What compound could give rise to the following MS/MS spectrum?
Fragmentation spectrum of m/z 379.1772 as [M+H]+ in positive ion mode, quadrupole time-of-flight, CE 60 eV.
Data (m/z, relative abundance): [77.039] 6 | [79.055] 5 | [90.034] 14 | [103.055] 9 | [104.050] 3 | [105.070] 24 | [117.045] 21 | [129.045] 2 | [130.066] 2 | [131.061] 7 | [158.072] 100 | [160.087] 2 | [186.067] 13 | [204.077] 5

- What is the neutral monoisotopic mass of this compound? 378.1692
- Can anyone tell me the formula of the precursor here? C21H23N4O3+
- Assign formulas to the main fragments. 204.077 C10H10N3O2+, 186.067 C10H8N3O+, 158.072 C9H8N3+, 105.070 C8H9+, 103.055 C8H7+, 79.055 C6H7+, 77.039 C6H5+
- Can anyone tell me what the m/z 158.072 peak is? C9H8N3+
- Proposed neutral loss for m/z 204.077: C11H13NO
- Substructure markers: 77.039 = phenyl
- Empirical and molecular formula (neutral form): C21H22N4O3
- Sum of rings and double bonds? 13
- Functional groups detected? ester, amide, benzene ring
- 2D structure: c1cccc(C(C)NC(=O)C(C)OC(=O)c2cccc(-c3n[nH]c(C)n3)c2)c1
